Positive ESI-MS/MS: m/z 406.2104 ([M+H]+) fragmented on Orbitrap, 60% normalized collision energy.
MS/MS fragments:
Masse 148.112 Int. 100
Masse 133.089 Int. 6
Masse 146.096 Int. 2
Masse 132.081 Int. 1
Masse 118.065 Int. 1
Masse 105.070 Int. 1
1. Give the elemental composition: C22H26F3N3O
2. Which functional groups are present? amide, secondary amine, aniline nitrogen, benzene ring, pyrrolidine, trifluoromethyl
3. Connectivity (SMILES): CC(NC(=O)C1CNCC1c1ccc(C(F)(F)F)cc1)c1ccc(N(C)C)cc1
